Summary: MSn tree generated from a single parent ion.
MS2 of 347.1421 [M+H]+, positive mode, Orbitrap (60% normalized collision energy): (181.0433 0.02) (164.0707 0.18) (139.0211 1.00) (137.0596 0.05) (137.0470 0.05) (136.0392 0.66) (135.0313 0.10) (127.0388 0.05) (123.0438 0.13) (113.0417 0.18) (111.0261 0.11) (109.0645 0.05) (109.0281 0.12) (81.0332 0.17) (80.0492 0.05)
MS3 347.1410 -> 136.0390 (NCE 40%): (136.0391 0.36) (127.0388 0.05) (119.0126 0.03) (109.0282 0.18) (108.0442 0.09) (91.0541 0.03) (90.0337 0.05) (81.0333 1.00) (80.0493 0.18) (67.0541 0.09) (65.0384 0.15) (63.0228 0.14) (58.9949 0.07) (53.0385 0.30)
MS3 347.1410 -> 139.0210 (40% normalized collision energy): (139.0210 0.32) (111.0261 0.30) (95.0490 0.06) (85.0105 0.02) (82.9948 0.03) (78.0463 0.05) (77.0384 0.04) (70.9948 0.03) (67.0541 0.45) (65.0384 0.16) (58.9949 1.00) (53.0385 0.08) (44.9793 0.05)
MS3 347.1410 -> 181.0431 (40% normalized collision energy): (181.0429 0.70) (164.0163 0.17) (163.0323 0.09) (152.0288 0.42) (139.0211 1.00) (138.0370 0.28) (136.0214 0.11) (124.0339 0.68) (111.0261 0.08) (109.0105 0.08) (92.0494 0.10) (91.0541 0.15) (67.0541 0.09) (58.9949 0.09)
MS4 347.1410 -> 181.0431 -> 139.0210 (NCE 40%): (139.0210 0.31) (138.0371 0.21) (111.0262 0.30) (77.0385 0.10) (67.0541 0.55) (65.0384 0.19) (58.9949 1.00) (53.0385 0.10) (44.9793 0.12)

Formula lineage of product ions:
C18H23N2O3S+ -(C11H16N2O2)-> C7H7OS+
C18H23N2O3S+ -(C10H14O2)-> C8H9N2OS+ -(CH2N2)-> C7H7OS+
{"formula": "C18H22N2O3S", "smiles": "CCOc1ccc(C=NNC(=O)c2csc(C)c2C)c(OCC)c1"}
